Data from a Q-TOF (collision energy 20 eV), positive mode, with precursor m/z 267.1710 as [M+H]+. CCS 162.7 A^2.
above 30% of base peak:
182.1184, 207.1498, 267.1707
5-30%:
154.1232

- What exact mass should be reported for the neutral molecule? 266.1630
- Possible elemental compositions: C7H22N8OS (0.0 ppm), C14H22N2O3 (+2.6 ppm), C12H24F2N2S (+3.4 ppm), C12H27O4P (-3.7 ppm); 12 CHNOPSFCl formulas within 10 ppm
- Formula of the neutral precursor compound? C14H22N2O3
- Formula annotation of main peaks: 207.1498 C12H19N2O+; 182.1184 C10H16NO2+; 154.1232 C9H16NO+
- IHD? 5
- Which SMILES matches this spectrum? O(C)C(=O)C1C2CCCC2CN1CC(=O)NC1CC1
- Proposed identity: methyl 2-[(cyclopropylcarbamoyl)methyl]-octahydrocyclopenta[c]pyrrole-1-carboxylate
